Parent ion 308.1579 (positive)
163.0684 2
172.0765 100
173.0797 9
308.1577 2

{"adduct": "[M+H]+", "formula": "C16H19F2N3O", "fragments": "172.0765 C11H10NO+", "smiles": "Cc1cc(C)c2cc(C(=O)N3CCNCC3C(F)F)[nH]c2c1", "name": "2-[2-(difluoromethyl)piperazine-1-carbonyl]-4,6-dimethyl-1H-indole", "instrument": "Bruker timsTOF Pro 2", "collision_energy": "20 eV", "ccs": "179.6"}
